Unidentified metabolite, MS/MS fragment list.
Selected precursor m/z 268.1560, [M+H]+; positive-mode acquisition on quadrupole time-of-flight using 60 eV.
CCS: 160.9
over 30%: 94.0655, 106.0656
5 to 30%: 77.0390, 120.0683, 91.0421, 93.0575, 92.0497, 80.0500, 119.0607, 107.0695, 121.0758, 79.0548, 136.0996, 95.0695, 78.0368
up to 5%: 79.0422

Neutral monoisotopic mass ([M+H]+): 268.1560 - 1.0073 = 267.1487 Da
How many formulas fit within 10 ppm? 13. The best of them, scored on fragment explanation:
C15H17N5 +1.2 ppm, 92%
C12H18FN5O -3.1 ppm, 92%
C14H22ClN3 -5.6 ppm, 92%
C14H21NO4 +6.2 ppm, 78%
C9H19F2N5O2 -7.3 ppm, 25%
Candidate C15H17N5 preferred (+1.2 ppm, RDBE 10); candidates such as C14H22ClN3 achieve the same coverage only with more heteroatom kinds.
Breaking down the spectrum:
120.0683 C7H8N2+, loss of C8H10N3
106.0656 C7H8N+, loss of C8H10N4
94.0655 C6H8N+, loss of C9H10N4
93.0575 C6H7N+, loss of C9H11N4
92.0497 C6H6N+, loss of C9H12N4
91.0421 C6H5N+, loss of C9H13N4
77.0390 C6H5+, loss of C9H13N5; phenyl
Portions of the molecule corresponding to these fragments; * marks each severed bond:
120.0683 *c1cccc(N(C)C)n1
94.0655 *Cc1cccc(*)n1
93.0575 *Cc1cccc(*)n1
92.0497 *Cc1cccc(*)n1
Taken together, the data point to CN(C)c1cccc(CNc2nc3ccccc3[nH]2)n1 (C15H17N5).
